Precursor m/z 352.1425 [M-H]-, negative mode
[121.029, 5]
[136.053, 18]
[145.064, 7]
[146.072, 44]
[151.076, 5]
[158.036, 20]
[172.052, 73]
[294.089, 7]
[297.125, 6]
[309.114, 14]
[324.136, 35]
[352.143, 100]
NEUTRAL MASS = 353.1488
FORMULA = C18H19N5O3
GROUPS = amide; methoxy; benzene ring
SMILES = COc1ccc(OC)c(CC(=O)Nc2ccc(C)c(-n3cnnn3)c2)c1
NAME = 2-(2,5-dimethoxyphenyl)-N-[4-methyl-3-(1H-1,2,3,4-tetrazol-1-yl)phenyl]acetamide
INSTRUMENT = Bruker timsTOF Pro 2
COLLISION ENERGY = 20 eV
CCS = 188.9
